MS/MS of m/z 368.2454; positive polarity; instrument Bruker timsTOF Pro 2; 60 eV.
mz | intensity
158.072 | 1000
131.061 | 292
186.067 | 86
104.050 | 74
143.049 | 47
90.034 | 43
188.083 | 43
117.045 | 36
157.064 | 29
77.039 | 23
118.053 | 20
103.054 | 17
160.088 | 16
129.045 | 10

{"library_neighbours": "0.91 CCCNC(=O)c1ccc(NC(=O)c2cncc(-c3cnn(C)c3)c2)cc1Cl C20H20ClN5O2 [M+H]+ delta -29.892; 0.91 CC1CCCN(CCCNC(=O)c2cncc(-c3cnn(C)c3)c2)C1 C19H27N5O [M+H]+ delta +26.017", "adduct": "[M+H]+", "formula": "C21H29N5O", "fragments": "188.083 C10H10N3O+; 186.067 C10H8N3O+; 158.072 C9H8N3+; 131.061 C8H7N2+; 90.034 C6H4N+", "groups": "amide, tertiary amine, pyridine, piperazine, pyrazole", "smiles": "CC1CCC(N2CCN(C(=O)c3cncc(-c4cnn(C)c4)c3)CC2)CC1", "name": "1-[5-(1-methyl-1H-pyrazol-4-yl)pyridine-3-carbonyl]-4-(4-methylcyclohexyl)piperazine"}
